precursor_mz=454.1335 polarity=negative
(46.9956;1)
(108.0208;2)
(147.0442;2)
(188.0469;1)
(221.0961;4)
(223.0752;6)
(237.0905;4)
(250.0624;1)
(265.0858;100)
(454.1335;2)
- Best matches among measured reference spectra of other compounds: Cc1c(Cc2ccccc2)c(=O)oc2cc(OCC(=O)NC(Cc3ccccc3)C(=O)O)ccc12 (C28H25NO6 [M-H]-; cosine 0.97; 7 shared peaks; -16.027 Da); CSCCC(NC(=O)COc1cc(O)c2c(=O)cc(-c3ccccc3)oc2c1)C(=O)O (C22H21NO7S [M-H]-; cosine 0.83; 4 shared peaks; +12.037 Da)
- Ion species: [M-H]-
- What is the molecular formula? C24H25NO6S
- IHD? 13
- Which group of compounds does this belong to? Amino acids, peptides, and analogues
- Give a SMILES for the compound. CSCCC(NC(=O)COc1ccc2c(C)c(Cc3ccccc3)c(=O)oc2c1)C(=O)O
- Molecule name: EiM07-17099
- Instrument: Orbitrap ID-X
- Energy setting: merged NCE 20/30/60
